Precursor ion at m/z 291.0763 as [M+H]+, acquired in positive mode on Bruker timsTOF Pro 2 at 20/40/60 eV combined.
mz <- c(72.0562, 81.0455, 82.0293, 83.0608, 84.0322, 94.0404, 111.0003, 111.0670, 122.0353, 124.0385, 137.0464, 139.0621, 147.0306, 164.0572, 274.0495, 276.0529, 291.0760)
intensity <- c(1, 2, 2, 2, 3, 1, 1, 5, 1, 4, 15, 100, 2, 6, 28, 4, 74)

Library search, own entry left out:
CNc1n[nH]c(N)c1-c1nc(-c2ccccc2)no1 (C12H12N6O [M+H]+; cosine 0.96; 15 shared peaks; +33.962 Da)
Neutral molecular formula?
C12H11ClN6O
Major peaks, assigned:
276.0529 C11H9ClN6O+; 274.0495 C12H9ClN5O+; 164.0572 C6H6N5O+; 111.0670 C4H7N4+
Candidate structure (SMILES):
n1[nH]c(N)c(-c2nc(-c3cccc(Cl)c3)no2)c1NC
